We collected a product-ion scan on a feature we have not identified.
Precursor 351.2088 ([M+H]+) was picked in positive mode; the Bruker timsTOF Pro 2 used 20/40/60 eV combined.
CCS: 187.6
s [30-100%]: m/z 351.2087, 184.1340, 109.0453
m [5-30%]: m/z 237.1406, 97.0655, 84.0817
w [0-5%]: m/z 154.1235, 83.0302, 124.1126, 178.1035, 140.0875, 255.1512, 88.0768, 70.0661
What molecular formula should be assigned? C19H27FN2O3
Compound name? N-[(4-fluorophenyl)methyl]-N-methyl-2-{2-methyl-1,9-dioxa-4-azaspiro[5.5]undecan-4-yl}acetamide
Any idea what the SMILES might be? CC1CN(CC(=O)N(C)Cc2ccc(F)cc2)CC2(CCOCC2)O1
